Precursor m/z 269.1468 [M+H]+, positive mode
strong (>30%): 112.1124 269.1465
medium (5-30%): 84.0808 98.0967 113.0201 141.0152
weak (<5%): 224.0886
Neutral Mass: 268.1387
Candidate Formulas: C9H16N8O2 (-0.4 ppm), C14H18F2N2O (+3.0 ppm), C8H21ClN6O2 (-7.2 ppm); 17 CHNOPSFCl formulas within 10 ppm
Formula: C14H18F2N2O
Fragments: 141.0152 C7H3F2O+; 113.0201 C6H3F2+; 112.1124 C7H14N+; 98.0967 C6H12N+; 84.0808 C5H10N+
Smiles: CCN1CCCC1CNC(=O)c1cc(F)cc(F)c1
Name: N-[(1-ethylpyrrolidin-2-yl)methyl]-3,5-difluorobenzamide
Instrument: Bruker timsTOF Pro 2
Collision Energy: stepped 20/40/60 eV
Ccs: 160.0
